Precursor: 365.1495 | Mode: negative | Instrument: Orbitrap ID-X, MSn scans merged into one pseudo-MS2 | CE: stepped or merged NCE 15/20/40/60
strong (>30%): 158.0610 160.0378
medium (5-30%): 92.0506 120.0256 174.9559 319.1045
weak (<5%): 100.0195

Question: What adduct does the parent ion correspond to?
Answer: [M+Cl]-
Question: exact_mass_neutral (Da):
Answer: 330.1804
Question: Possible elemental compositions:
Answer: C16H22N6O2 (-1.0 ppm), C21H24F2O (+1.7 ppm), C15H26N2O6 (+3.1 ppm); 14 CHNOPSFCl formulas within 5 ppm
Question: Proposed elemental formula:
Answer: C16H22N6O2
Question: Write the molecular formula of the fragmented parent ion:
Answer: C16H22ClN6O2-
Question: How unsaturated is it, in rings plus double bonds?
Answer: 9
Question: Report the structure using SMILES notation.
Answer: CC(=O)Nc1cnn(C2CCN(C(=O)c3c(C)nn(C)c3C)C2)c1
